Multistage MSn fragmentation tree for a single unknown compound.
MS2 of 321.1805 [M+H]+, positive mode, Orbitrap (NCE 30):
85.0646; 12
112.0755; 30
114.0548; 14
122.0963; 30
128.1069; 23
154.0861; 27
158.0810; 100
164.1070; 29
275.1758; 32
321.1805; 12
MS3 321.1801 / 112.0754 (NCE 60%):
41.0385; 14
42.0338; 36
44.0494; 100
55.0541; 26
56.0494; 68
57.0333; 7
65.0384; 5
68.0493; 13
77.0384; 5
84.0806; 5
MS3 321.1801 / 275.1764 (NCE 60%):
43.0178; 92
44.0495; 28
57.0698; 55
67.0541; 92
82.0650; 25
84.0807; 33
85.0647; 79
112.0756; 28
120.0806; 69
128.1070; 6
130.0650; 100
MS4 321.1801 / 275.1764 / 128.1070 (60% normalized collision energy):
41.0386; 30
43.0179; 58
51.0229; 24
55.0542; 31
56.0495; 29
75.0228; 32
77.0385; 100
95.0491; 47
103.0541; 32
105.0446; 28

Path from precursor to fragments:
C17H25N2O4+, minus C11H15NO3 gives C6H10NO+
C17H25N2O4+, minus CH2O2 gives C16H23N2O2+, minus C9H9NO gives C7H14NO+
1. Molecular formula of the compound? C17H24N2O4
2. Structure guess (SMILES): CCc1ccccc1NC(=O)CC(NCC1CCCO1)C(=O)O
